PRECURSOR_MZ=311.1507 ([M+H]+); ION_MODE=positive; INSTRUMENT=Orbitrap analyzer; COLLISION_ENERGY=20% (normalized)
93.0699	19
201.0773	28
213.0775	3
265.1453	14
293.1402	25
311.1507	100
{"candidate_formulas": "C14H27FO2S2 (-0.7 ppm), C17H18N4O2 (+1.4 ppm), C14H22ClF3N2 (+3.4 ppm), C9H22N6O4S (+3.5 ppm), C12H19ClN8 (+4.2 ppm); 16 CHNOPSFCl formulas within 5 ppm", "formula": "C17H18N4O2", "fragments": "293.1402 C17H17N4O+, 265.1453 C16H17N4+, 201.0773 C10H9N4O+, 93.0699 C7H9+", "smiles": "O=C(c1ccnc(-c2ccccn2)n1)N1CCC2CCC(O)C21"}
